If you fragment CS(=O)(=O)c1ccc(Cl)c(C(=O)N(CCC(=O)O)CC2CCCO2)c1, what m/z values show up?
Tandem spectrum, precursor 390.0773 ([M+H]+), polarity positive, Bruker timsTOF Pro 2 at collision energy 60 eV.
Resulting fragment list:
small peaks (up to 5%)	98.0185 115.0112 139.9806
mid-size peaks (5 to 30%)	77.0378 [C6H5+] 97.0105 107.0136 [C6H3O2+] 109.9915 142.9899 188.9777 [C7H6ClO2S+]
big peaks (over 30%)	137.9875 216.9720 [C8H6ClO3S+]
